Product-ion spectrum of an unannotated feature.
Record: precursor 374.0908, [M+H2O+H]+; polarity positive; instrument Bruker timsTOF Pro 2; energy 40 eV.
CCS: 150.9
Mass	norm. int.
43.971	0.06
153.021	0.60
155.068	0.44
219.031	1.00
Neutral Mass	355.0724
Precursor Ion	C18H17ClN3O4+
Formula	C18H14ClN3O3
Rdbe	13
Groups	amide, benzene ring, pyrazole, aryl chloride
Smiles	Cc1cn(-c2ccccc2Cl)nc1C(=O)Nc1ccc2c(c1)OCO2
Name	N-(1,3-dioxaindan-5-yl)-1-(2-chlorophenyl)-4-methyl-1H-pyrazole-3-carboxamide
